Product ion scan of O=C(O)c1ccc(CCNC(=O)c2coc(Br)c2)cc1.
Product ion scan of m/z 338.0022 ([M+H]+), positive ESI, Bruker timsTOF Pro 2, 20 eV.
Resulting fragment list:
# Big peaks [above 30% of base peak]
131.0497 [C9H7O+]; 319.9922 [C14H11BrNO3+]
# Mid-size peaks [5-30%]
172.9238 [C5H2BrO2+]; 338.0027 [C14H13BrNO4+]
# Small peaks [below 5%]
103.0556 [C8H7+]; 149.0603 [C9H9O2+]
Ion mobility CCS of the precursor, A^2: 170.5
